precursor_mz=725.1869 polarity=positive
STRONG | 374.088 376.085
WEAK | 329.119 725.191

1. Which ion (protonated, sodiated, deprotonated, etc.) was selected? [2M+Na]+
2. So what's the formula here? C16H18ClN3O4
3. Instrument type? Bruker timsTOF Pro 2
4. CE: 20 eV
5. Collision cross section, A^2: 254.0
